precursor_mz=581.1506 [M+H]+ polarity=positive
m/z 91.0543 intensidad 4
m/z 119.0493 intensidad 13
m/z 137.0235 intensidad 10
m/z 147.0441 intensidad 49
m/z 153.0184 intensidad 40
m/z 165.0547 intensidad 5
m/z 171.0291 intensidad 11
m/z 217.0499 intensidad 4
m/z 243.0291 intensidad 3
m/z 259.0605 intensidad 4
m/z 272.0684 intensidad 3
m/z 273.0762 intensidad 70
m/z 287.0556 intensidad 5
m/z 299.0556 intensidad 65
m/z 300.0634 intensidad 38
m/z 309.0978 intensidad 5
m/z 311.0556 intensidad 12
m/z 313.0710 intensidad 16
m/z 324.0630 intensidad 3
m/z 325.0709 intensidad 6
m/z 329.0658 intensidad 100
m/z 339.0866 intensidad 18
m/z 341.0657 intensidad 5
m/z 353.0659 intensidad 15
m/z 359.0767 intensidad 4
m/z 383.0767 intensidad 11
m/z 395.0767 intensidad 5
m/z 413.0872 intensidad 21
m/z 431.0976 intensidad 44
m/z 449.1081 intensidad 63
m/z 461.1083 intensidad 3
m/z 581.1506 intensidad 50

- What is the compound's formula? C26H28O15
- Which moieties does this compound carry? phenol; alcohol; glycoside; benzene ring
- Structural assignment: O=c1cc(-c2ccc(O)c(O)c2)oc2c(C3OC(CO)C(O)C(O)C3OC3OCC(O)C(O)C3O)c(O)cc(O)c12
- Give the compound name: 2''-O-beta-D-Xylopyranosylorientin
- Which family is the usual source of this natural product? Ranunculaceae
- Instrument: Orbitrap ID-X
- Energy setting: merged NCE 20/30/60
